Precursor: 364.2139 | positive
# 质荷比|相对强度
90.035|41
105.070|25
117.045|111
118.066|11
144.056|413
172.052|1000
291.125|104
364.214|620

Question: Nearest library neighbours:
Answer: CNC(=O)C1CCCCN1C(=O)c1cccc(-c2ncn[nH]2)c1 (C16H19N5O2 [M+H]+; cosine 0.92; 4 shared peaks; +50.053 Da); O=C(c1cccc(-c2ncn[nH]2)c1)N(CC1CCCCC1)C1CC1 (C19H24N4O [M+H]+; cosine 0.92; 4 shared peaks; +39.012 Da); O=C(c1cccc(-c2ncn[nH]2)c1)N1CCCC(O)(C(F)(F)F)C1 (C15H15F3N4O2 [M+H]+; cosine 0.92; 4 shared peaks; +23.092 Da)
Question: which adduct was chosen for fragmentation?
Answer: [M+H]+
Question: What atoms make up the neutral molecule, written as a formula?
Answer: C21H25N5O
Question: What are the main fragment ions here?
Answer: 291.125 C17H15N4O+, 172.052 C9H6N3O+, 144.056 C8H6N3+, 90.035 C6H4N+
Question: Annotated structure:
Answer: CC(C)N(C)Cc1ccccc1CNC(=O)c1ccc(-c2ncn[nH]2)cc1
Question: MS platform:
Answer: Bruker timsTOF Pro 2
Question: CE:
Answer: stepped 20/40/60 eV
Question: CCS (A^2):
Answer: 193.9
